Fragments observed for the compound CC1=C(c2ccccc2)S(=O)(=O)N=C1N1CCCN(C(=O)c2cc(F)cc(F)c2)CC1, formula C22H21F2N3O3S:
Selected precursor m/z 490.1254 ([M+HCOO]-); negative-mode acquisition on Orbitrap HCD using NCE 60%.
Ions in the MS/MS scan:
41.9980 5 CNO-
44.9977 100
113.0203 8
156.0258 8
183.0919 4 C12H11N2-
211.1232 5 C14H15N2-
220.0429 30
247.0537 43
